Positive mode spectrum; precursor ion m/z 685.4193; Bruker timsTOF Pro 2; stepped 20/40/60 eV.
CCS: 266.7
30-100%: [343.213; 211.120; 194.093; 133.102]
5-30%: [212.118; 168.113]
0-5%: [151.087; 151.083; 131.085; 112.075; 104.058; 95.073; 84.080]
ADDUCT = [2M+H]+
FORMULA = C19H26N4O2
SMILES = c1(C)noc(C2CCN(C(=O)NC(C)c3cc(C)cc(C)c3)CC2)n1
